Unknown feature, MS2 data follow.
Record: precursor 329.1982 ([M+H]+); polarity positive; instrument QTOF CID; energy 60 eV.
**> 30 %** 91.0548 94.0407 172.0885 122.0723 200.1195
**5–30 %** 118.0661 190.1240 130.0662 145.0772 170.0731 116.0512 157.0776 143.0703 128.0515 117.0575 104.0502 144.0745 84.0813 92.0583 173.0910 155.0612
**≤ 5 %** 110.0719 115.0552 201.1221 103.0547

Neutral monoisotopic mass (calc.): 328.1899. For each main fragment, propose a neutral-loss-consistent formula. 200.1195 C12H14N3+; 190.1240 C12H16NO+; 172.0885 C10H10N3+; 130.0662 C9H8N+; 122.0723 C6H8N3+; 118.0661 C8H8N+; 94.0407 C4H4N3+; 91.0548 C7H7+. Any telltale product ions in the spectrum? 91.0548 = benzyl/tropylium. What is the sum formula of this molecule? C18H24N4O2. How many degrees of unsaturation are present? 9. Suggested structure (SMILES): N(C(=O)C(c1ccccc1)N1CCC(O)CC1)c1cnn(CC)c1.
